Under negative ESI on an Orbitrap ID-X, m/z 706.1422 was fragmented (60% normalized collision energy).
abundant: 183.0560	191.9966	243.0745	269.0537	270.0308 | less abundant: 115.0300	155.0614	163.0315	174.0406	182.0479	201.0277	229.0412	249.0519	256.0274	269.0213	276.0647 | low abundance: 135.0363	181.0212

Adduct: [M+HCOO]-
Neutral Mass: 661.1452
Formula: C32H23ClF3N7O4
Fragments: 191.9966 C8H3ClN3O-; 183.0560 C11H7N2O-; 155.0614 C10H7N2-; 115.0300 C7H3N2-
Groups: amide, urea, benzene ring, pyridine, trifluoromethyl, aryl chloride
Smiles: O=C(Nc1cccc(-c2nc(-c3ccc(NC(=O)c4cccnc4)cc3Cl)no2)c1)Nc1ccc(NC(=O)C2CC2)c(C(F)(F)F)c1
Name: EGFR-IN-8
